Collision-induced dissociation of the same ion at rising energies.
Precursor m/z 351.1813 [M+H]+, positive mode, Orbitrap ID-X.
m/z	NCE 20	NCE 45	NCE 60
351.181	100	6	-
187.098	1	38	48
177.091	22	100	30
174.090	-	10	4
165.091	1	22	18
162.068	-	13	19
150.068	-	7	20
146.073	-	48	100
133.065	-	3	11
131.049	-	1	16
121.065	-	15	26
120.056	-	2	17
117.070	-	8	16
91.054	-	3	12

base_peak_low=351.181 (C20H23N4O2+); base_peak_high=146.073 (C10H10O+)
{"fragments": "187.098 C10H11N4+, 177.091 C11H13O2+, 174.090 C9H10N4+, 165.091 C10H13O2+, 162.068 C10H10O2+, 150.068 C9H10O2+, 146.073 C10H10O+, 133.065 C9H9O+", "formula": "C20H22N4O2", "smiles": "COc1cc2c(cc1OC)CN(c1nccn3nc(C4CC4)cc13)CC2"}
